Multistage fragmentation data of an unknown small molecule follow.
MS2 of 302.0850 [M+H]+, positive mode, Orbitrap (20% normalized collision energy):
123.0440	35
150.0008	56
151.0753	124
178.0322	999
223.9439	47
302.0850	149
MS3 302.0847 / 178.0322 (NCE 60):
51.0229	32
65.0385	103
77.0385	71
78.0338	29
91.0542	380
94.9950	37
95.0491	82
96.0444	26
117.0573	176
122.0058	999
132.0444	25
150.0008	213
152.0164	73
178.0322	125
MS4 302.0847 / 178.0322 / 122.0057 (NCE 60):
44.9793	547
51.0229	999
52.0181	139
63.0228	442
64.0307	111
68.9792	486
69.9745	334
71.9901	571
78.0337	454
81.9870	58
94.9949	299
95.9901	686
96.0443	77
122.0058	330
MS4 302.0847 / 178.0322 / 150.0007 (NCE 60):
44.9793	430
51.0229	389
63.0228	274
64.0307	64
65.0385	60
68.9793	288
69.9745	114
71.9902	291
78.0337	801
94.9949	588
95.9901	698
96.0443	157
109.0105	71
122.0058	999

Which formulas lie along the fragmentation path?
C16H16NO3S+, minus C7H8O2 gives C9H8NOS+, minus C3H4O gives C6H4NS+
C16H16NO3S+, minus C7H8O2 gives C9H8NOS+, minus C2H4 gives C7H4NOS+
FORMULA: C16H15NO3S
SMILES: n1c(SCCOc2ccccc2OC)oc2ccccc12
